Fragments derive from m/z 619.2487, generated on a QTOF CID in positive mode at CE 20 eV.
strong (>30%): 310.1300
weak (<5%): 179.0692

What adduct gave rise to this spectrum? [2M+H]+. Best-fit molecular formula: C15H19NO6. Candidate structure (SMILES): COc1cc(C)c(C(=O)N2CCOC(C(=O)O)C2)cc1OC. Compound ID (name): 4-(4,5-dimethoxy-2-methylbenzoyl)morpholine-2-carboxylic acid.
